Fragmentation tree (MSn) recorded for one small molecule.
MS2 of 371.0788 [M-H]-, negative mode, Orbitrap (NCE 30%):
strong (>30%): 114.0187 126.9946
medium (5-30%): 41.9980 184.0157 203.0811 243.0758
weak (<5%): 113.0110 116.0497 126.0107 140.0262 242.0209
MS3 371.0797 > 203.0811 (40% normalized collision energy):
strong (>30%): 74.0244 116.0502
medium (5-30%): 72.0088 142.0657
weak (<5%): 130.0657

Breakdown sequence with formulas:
C19H16ClN2O4- -(C8H5ClO2)-> C11H11N2O2-
- Which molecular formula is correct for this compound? C19H17ClN2O4
- Predicted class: Amino acids, peptides, and analogues
- Proposed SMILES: C(c1c[nH]c2ccccc12)C(NC(=O)COc1ccc(Cl)cc1)C(=O)O
